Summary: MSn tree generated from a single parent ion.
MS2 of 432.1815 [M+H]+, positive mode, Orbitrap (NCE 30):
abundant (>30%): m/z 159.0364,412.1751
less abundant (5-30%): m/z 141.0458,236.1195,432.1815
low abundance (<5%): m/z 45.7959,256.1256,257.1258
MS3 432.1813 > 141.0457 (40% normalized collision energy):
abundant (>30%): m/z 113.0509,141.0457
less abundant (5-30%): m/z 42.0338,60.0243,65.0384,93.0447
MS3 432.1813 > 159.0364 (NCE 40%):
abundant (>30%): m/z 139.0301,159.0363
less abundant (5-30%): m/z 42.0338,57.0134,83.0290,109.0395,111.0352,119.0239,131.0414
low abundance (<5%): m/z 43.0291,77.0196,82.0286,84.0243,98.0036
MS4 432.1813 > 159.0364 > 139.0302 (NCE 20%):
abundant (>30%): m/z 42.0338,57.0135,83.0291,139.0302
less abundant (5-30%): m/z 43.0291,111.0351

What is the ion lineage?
C19H23F5N5O+ -(C13H17F4N3)-> C6H6FN2O+
C19H23F5N5O+ -(C13H18F3N3)-> C6H5F2N2O+ -(FH)-> C6H4FN2O+
{"formula": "C19H22F5N5O", "smiles": "CN(CC1CCN(C(=O)c2cn(C)nc2C(F)F)CC1)c1cc(C(F)(F)F)ccn1"}
